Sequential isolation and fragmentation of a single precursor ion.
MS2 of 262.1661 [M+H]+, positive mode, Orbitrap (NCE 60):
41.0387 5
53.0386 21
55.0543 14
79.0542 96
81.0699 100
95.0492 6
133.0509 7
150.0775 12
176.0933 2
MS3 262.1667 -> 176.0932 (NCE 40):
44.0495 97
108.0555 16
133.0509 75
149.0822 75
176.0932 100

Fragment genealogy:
C13H20N5O+ -(C5H10O)-> C8H10N5+
{"formula": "C13H19N5O", "smiles": "COC1CC(Nc2ncnc3c2cnn3C)C1(C)C"}
